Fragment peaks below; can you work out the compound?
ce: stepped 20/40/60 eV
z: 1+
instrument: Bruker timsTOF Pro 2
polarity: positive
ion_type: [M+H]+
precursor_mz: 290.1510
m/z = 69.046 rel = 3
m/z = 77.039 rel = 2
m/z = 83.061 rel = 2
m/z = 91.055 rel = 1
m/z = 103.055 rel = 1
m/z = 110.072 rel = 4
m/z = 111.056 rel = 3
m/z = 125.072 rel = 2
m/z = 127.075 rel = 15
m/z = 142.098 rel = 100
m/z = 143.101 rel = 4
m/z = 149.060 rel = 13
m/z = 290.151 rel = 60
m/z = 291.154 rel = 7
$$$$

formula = C15H19N3O3
smiles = CCc1ccc(C(=O)Nc2c(C)nn(C)c2OC)c(O)c1
name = 4-ethyl-2-hydroxy-N-(5-methoxy-1,3-dimethyl-1H-pyrazol-4-yl)benzamide
